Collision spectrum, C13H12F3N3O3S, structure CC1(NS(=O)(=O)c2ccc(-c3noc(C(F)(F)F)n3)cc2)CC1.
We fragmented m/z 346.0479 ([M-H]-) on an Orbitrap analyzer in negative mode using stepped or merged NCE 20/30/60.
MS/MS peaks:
Strong, over 30%: m/z 143.0609; 346.0474; 170.0718; 136.9962; 185.0952; 144.0687
Medium, 5 to 30%: m/z 130.0530; 132.0323; 116.0375; 68.9952; 184.0874; 63.9619; 220.0179; 119.0245; 41.9981; 276.9894
